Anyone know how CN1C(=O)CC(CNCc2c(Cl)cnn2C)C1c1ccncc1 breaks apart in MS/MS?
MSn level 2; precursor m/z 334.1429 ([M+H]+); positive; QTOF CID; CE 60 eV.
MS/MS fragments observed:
(80.051, 12) <C5H6N+> / (87.996, 3) / (93.058, 3) <C6H7N+> / (102.012, 3) / (103.055, 6) <C8H7+> / (105.046, 18) / (106.066, 4) <C7H8N+> / (117.022, 3) <C4H6ClN2+> / (117.059, 7) <C8H7N+> / (118.066, 5) <C8H8N+> / (129.022, 100) <C5H6ClN2+> / (130.066, 37) <C9H8N+> / (145.077, 5) / (146.085, 4) <C9H10N2+> / (147.092, 13) <C9H11N2+> / (158.061, 2) <C10H8NO+> / (161.109, 5) / (175.088, 9)
Collision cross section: 176.5
